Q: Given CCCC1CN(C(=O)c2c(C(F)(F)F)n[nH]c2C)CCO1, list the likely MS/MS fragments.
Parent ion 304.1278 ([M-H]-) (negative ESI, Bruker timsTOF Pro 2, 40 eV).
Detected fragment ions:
> 30 %: 148.0255 304.1291 | 5–30 %: 101.0211 120.0191 165.0348 176.0208 188.1083 236.1097 264.1163 | ≤ 5 %: 81.0153 111.0005 116.0509 118.0296 152.0259 162.0389 164.0257 179.0500 186.0922 204.0387 216.1031
CCS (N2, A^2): 165.9
